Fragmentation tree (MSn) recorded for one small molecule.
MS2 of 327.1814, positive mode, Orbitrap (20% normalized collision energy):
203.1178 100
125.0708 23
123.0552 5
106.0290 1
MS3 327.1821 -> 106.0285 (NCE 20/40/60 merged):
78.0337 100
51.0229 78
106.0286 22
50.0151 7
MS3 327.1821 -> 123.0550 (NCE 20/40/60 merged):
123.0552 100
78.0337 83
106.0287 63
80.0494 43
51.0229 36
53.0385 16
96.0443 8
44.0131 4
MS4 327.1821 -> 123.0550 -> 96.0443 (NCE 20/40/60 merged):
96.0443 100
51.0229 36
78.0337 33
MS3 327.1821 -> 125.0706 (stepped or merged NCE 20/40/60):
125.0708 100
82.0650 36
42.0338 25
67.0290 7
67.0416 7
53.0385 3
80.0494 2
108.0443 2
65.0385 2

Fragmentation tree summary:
C18H23N4O2+ -(C12H19N3O)-> C6H4NO+
C18H23N4O2+ -(C12H16N2O)-> C6H7N2O+ -(CHN)-> C5H6NO+
C18H23N4O2+ -(C12H14N2O)-> C6H9N2O+
Fragmented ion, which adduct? [M+H]+
Give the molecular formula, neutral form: C18H22N4O2
Can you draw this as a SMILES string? Cc1cc(C)nc(OC2CCC(NC(=O)c3cccnc3)CC2)n1
